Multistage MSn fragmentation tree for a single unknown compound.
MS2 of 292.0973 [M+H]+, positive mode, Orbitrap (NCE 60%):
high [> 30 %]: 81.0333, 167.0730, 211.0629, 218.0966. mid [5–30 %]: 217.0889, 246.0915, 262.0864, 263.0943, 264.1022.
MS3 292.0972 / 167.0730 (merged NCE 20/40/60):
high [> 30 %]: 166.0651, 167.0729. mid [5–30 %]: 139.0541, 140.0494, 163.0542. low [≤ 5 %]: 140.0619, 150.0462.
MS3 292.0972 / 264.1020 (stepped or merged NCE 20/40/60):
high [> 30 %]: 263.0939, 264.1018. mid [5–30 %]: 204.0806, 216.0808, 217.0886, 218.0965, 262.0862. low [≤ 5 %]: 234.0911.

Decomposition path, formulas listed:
C18H14NO3+, minus C6H5O3 gives C12H9N+
C18H14NO3+, minus CO gives C17H14NO2+
{"formula": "C18H13NO3", "smiles": "O=C(O)c1c2c(nc3ccccc13)C(=Cc1ccco1)CC2"}
